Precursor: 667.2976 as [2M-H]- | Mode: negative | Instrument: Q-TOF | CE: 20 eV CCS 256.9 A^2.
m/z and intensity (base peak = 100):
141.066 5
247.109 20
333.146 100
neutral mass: 334.1529
formula: C17H22N2O5
precursor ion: C34H43N4O10-
smiles: CN1CC(C(=O)NCc2ccc(OCCCC(=O)O)cc2)CC1=O
